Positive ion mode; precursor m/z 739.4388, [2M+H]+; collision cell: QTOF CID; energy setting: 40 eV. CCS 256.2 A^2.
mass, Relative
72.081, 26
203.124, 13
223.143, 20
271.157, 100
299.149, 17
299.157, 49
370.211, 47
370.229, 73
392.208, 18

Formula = C20H27N5O2
Smiles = CC(C)(C)n1cc(C(=O)NC(Cc2ccccc2)C(=O)N2CCCC2)nn1
